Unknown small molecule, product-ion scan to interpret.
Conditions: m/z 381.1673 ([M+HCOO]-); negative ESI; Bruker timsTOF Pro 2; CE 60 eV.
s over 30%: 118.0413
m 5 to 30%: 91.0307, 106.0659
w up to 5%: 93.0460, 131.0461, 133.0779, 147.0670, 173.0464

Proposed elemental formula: C18H20N6O
Which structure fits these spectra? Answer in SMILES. O=C(NCc1nnc2ccccn12)NC1CCN(c2ccccc2)C1
